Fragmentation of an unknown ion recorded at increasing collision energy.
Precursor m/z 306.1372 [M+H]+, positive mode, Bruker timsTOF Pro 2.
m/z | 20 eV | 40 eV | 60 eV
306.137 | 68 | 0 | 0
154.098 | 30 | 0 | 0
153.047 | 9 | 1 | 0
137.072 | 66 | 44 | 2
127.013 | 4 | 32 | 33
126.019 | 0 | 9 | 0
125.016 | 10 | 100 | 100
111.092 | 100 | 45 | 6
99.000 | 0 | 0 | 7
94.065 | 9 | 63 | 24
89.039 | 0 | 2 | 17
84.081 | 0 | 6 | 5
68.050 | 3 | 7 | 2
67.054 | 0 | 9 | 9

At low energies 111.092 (C6H11N2+) dominates the spectrum; 125.016 (C7H6Cl+) does so at high energies.
Fragment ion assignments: 154.098 C7H12N3O+; 137.072 C7H9N2O+; 125.016 C7H6Cl+; 111.092 C6H11N2+; 94.065 C6H8N+; 89.039 C7H5+. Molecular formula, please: C16H20ClN3O. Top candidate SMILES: CC(Cc1ccccc1Cl)NC(=O)N1CCC(C#N)CC1.
